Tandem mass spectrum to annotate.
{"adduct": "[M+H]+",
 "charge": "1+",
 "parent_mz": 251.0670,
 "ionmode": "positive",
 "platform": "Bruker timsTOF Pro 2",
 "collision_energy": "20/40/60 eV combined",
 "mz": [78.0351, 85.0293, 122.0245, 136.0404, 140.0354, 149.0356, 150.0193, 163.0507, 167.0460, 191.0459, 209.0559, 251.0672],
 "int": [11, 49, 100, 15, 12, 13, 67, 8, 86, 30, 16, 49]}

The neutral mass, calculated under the [M+H]+ assumption, is 251.0670 - 1.0073 = 250.0597 Da.
We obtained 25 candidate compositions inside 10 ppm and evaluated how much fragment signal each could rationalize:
C11H10N2O5 +3.0 ppm, 100%
C9H12F2N2O2S +3.9 ppm, 95%
C6H11ClN6O3 +6.4 ppm, 75%
Top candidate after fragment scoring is C11H10N2O5 at +3.0 ppm with RDBE 8.
Peak-by-peak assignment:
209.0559 C9H9N2O4+, loss of C2H2O
191.0459 C9H7N2O3+, loss of C2H4O2
167.0460 C7H7N2O3+, loss of C4H4O2
150.0193 C7H4NO3+, loss of C4H7NO2
136.0404 C7H6NO2+, loss of C4H5NO3
122.0245 C6H4NO2+, loss of C5H7NO3
85.0293 C4H5O2+, loss of C7H6N2O3
Pretty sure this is O=C1CC(NC(=O)c2ccc(C(=O)O)cn2)CO1 - formula checks out as C11H10N2O5.
